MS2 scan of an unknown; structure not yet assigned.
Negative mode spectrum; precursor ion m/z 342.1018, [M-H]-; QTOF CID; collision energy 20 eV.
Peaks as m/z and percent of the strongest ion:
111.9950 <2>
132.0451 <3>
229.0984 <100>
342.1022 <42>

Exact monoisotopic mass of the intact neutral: 343.1088
Which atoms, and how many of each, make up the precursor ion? C18H17ClN3O2-
Loss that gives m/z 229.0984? C5H4ClN
Proposed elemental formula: C18H18ClN3O2
Unsaturation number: 11
Output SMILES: Cc1ccc(C(=O)NCC2CC2)cc1NC(=O)c1ccncc1Cl
So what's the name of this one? 3-chloro-N-{5-[(cyclopropylmethyl)carbamoyl]-2-methylphenyl}pyridine-4-carboxamide
